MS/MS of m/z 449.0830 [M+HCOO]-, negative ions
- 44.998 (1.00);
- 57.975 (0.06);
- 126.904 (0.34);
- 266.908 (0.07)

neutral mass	404.0848
formula	C18H21BrN4O2
groups	amide; benzene ring; imidazole; aryl bromide
name	N-{[5-(3-BROMOBENZOYL)-3-METHYL-3H,4H,5H,6H,7H-IMIDAZO[4,5-C]PYRIDIN-2-YL]METHYL}PROPANAMIDE
smiles	CCC(=O)NCc1nc2c(n1C)CN(C(=O)c1cccc(Br)c1)CC2
instrument	Orbitrap ID-X
collision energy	NCE 60%
